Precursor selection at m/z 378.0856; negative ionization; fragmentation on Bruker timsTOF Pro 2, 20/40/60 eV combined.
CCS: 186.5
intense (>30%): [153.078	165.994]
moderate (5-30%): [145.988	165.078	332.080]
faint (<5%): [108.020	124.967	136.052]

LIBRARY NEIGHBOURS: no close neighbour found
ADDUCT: [M+HCOO]-
CANDIDATE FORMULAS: C8H20ClN5O5S (+0.1 ppm), C10H17F2NO9 (+0.8 ppm), C12H14F3N5OS (+0.8 ppm), C10H21Cl2N3O5 (+4.7 ppm), C13H17ClFN3O4 (-5.3 ppm); 70 CHNOPSFCl formulas within 10 ppm
FORMULA: C12H14F3N5OS
NEUTRAL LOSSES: CH2O2 (formic acid from the adduct) to 332.080
SMILES: CCn1cc(NC(=O)NCCc2nc(C(F)(F)F)cs2)cn1
